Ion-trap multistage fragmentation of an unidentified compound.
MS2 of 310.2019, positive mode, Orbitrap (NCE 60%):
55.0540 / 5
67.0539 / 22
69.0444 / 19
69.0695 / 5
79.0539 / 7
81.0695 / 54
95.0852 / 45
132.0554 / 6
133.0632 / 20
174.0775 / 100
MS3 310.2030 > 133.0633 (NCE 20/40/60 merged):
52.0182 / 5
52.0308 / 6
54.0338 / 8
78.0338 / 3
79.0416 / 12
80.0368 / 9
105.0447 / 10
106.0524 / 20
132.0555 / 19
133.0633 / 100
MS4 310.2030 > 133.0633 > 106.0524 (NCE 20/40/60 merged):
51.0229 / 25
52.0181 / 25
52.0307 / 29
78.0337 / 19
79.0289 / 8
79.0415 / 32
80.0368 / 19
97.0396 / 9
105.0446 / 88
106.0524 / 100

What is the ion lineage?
C18H24N5+ -(C11H17N2)-> C7H7N3+ -(CHN)-> C6H6N2+
Precursor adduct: [M+H]+
Molecular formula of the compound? C18H23N5
Structure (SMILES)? c1cnc(-c2ccnc(NC3CCC4CCCCC4C3)n2)cn1
